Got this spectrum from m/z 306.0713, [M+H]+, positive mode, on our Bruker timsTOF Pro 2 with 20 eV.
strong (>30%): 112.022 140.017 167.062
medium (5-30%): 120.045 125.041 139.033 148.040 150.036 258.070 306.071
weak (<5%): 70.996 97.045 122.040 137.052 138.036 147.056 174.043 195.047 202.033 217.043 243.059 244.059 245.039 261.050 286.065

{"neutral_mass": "305.0634", "precursor_ion": "C14H13FN3O2S+", "fragments": "286.065 C14H12N3O2S+, 167.062 C8H8FN2O+, 125.041 C7H6FO+", "neutral_losses": "FH (hydrogen fluoride) to 286.065", "formula": "C14H12FN3O2S", "rdbe": "10", "groups": "benzene ring, thiazole, aryl fluoride", "smiles": "Cc1nc(Cc2nc(COc3ccccc3F)no2)cs1"}
